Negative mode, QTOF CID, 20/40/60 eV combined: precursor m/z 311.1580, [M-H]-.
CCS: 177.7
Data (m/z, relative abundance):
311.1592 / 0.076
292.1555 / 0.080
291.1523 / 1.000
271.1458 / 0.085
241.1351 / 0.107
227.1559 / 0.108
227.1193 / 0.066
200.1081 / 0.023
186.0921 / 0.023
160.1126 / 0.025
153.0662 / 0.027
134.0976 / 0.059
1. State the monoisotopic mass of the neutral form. 312.1649
2. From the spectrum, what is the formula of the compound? C16H22F2N2O2
3. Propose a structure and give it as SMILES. CCc1cc(NC(=O)C2COCCN2CC(F)F)ccc1C
